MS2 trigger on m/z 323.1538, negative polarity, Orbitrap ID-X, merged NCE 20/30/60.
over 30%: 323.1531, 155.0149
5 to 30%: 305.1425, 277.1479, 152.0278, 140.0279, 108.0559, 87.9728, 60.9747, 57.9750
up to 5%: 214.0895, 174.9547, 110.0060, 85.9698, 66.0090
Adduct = [M-H]-
Candidate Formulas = C13H26FN2O4P (-1.1 ppm), C14H28O6S (+1.3 ppm), C15H24N4O2S (-2.8 ppm), C15H30ClO3P (-3.2 ppm), C13H23F3N4S (+4.7 ppm); 16 CHNOPSFCl formulas within 5 ppm
Formula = C15H24N4O2S
Fragments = 305.1425 C15H21N4OS-; 277.1479 C14H21N4S-; 152.0278 C6H6N3S-; 140.0279 C5H6N3S-; 108.0559 C5H6N3-; 85.9698 C2NOS-; 60.9747 CHOS-; 57.9750 CNS-
Neutral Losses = H2O (water) to 305.1425
Groups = amide
Smiles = CC1CCCC(NC(=O)C[S+]([O-])c2n[nH]c(C3CC3)n2)C1C
Name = 2-[(5-cyclopropyl-1H-1,2,4-triazol-3-yl)sulfinyl]-N-(2,3-dimethylcyclohexyl)acetamide
